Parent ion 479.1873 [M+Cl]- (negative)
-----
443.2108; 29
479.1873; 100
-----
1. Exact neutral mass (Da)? 444.2195
2. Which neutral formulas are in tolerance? C16H35ClFN6O3P (-0.4 ppm), C23H29FN4O4 (+1.4 ppm), C23H32N4O3S (-3.6 ppm), C24H30F2N4S (+4.4 ppm); 68 CHNOPSFCl formulas within 5 ppm
3. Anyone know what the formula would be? C23H32N4O3S
4. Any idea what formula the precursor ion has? C23H32ClN4O3S-
5. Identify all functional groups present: amide; alcohol; primary amine; benzene ring; pyrrolidine; thiazole
6. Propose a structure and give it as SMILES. c1(C(C)NC(=O)C2CC(O)CN2C(=O)C(N)C(C)(C)C)ccc(-c2scnc2C)cc1
7. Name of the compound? E3 ligase Ligand 1A
8. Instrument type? Orbitrap ID-X
9. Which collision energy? NCE 15%
